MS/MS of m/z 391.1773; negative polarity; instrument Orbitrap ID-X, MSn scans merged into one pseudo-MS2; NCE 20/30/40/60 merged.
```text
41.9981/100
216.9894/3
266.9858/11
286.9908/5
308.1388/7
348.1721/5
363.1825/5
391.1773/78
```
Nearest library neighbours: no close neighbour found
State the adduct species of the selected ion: [M-H]-
What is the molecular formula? C22H24N4O3
Write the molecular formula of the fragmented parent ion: C22H23N4O3-
Characteristic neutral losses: CO (carbon monoxide) to 363.1825; CHNO (isocyanic acid) to 348.1721
Key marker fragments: 41.9981 = cyanate
Inferred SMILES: CN(Cc1ccc(C(=O)NC2CC2)cc1)C(=O)c1cccc(N2CCNC2=O)c1
